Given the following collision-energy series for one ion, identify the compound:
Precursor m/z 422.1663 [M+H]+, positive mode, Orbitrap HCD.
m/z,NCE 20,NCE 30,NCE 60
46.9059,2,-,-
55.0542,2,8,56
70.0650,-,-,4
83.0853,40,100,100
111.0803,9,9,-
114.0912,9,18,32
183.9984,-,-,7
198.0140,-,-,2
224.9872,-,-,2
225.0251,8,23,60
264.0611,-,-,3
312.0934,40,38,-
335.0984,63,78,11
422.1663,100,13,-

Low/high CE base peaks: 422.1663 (C21H29ClN3O2S+) / 83.0853 (C6H11+).
Write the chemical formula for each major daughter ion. 335.0984 C17H20ClN2OS+, 312.0934 C14H19ClN3OS+, 225.0251 C10H10ClN2S+, 114.0912 C6H12NO+, 83.0853 C6H11+, 55.0542 C4H7+
Elemental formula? C21H28ClN3O2S
Output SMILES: Cc1c(Cl)ccc2sc(N(CCN3CCOCC3)C(=O)C3CCCCC3)nc12
